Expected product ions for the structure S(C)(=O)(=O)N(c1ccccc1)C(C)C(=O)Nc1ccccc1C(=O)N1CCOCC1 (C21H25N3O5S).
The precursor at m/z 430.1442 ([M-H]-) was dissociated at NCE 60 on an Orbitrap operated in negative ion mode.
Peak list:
dominant [30-100%] at m/z 78.985 92.050 136.040.
intermediate [5-30%] at m/z 60.975 63.962 102.034 170.027 224.038.
